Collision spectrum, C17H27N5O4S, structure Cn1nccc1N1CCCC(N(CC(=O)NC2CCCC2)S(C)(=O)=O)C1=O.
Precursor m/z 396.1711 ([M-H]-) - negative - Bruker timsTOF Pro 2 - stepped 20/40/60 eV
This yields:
340.046,8%
316.179,20% C16H22N5O2-
232.079,6%
78.986,100% CH3O2S-
Collision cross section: 196.8
